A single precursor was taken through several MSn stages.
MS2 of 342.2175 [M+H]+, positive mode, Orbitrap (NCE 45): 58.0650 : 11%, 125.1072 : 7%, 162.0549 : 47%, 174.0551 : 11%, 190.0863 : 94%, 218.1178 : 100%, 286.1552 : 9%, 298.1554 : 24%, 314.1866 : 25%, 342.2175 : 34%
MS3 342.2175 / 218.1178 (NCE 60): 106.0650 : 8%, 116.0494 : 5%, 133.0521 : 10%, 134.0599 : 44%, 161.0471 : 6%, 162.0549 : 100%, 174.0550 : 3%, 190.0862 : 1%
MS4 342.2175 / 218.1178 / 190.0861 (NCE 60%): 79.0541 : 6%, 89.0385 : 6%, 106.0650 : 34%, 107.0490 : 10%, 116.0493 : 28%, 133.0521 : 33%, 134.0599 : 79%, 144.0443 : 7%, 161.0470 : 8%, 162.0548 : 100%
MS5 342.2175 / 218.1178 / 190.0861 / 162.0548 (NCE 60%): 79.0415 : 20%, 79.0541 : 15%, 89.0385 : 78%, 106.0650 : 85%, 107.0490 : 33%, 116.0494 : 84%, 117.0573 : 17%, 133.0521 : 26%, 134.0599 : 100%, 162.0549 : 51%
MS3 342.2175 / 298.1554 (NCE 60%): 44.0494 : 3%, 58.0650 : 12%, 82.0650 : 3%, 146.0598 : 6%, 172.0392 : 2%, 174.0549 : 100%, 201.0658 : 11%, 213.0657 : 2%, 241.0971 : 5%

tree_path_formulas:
C20H28N3O2+, minus C7H12N2 gives C13H16NO2+, minus C2H4 gives C11H12NO2+, minus C2H4 gives C9H8NO2+
C20H28N3O2+, minus C3H8 gives C17H20N3O2+
- Which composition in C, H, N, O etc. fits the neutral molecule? C20H27N3O2
- Please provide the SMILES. CCOc1cc2nccc(N3CC4CN(C)CC4C3)c2cc1OCC
